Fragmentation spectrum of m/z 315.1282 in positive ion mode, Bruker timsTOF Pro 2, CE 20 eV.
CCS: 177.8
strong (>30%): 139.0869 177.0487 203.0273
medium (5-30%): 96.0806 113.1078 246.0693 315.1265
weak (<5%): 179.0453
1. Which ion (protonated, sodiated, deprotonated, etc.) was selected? [M+H]+
2. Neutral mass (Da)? 314.1201
3. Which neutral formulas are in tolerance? C16H18N4OS (+2.5 ppm), C12H26O5S2 (-4.0 ppm), C10H21Cl2FN6 (+6.5 ppm), C20H20ClF (-9.0 ppm); 45 CHNOPSFCl formulas within 10 ppm
4. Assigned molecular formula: C16H18N4OS
5. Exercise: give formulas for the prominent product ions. 203.0273 C10H7N2OS+, 177.0487 C9H9N2S+, 139.0869 C7H11N2O+, 113.1078 C6H13N2+, 96.0806 C6H10N+
6. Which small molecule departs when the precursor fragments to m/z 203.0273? C6H12N2
7. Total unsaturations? 10
8. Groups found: tertiary amine; urea; benzene ring; thiazole
9. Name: 3-[2-(2,5-dihydro-1H-pyrrol-1-yl)ethyl]-1-(5-phenyl-1,3-thiazol-2-yl)urea
10. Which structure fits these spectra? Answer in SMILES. O=C(NCCN1CC=CC1)Nc1ncc(-c2ccccc2)s1
